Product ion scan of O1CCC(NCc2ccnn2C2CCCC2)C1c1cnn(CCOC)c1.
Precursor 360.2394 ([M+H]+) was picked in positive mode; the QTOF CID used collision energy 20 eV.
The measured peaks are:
139.087 5
149.108 14
234.161 100
274.166 3
275.151 3
287.187 31
343.213 48
360.240 98
